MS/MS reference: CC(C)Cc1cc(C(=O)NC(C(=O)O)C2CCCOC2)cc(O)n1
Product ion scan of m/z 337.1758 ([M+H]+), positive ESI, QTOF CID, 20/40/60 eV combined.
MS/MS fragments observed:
337.1767 999 C17H25N2O5+
178.0871 241 C10H12NO2+
94.0292 214 C5H4NO+
291.1712 132 C16H23N2O3+
97.0653 102 C6H9O+
151.0997 88 C9H13NO+
150.0920 61 C9H12NO+
195.1135 45 C10H15N2O2+
205.0980 44 C11H13N2O2+
207.1136 42 C11H15N2O2+
196.0977 41
108.0449 38 C6H6NO+
Ion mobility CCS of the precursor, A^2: 186.2
